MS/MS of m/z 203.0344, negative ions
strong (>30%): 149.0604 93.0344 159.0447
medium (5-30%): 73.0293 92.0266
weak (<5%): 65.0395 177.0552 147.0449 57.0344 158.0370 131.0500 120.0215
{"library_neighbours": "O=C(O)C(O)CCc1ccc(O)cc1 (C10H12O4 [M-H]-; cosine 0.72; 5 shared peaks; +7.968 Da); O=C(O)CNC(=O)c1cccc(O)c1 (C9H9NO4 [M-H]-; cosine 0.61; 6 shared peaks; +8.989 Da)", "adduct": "[M-H]-", "formula": "C11H8O4", "fragments": "159.0447 C10H7O2-; 147.0449 C9H7O2-", "neutral_losses": "CO2 (carbon dioxide) to 159.0447", "smiles": "Cc1c(C(=O)O)oc2ccccc2c1=O", "instrument": "Orbitrap ID-X, MSn scans merged into one pseudo-MS2", "collision_energy": "merged NCE 15/20/40/60"}
